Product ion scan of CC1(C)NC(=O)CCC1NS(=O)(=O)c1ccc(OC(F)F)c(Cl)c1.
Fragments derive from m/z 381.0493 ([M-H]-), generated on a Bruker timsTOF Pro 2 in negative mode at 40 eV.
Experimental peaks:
minor (below 5%)	126.995	140.998	171.997	205.969 [C6H5ClNO3S-]
intermediate (5-30%)	192.003	240.954 [C7H4ClF2O3S-]	381.050 [C14H16ClF2N2O4S-]
dominant (above 30% of base peak)	255.965 [C7H5ClF2NO3S-]
CCS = 180.9
